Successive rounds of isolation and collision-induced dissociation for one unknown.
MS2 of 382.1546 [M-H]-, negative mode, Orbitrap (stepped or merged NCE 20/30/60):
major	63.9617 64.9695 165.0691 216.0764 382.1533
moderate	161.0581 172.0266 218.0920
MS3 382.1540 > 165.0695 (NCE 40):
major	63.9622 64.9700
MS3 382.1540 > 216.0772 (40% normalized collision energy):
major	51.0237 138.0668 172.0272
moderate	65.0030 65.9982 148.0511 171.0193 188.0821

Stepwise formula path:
C16H24N5O4S- -(C11H11N3O2)-> C5H13N2O2S-
{"formula": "C16H25N5O4S", "smiles": "Cc1oc(-c2[nH]ncc2C(=O)N(C)C)cc1S(=O)(=O)NCCCN(C)C", "name": "5-(4-{[3-(DIMETHYLAMINO)PROPYL]SULFAMOYL}-5-METHYLFURAN-2-YL)-N,N-DIMETHYL-1H-PYRAZOLE-4-CARBOXAMIDE"}
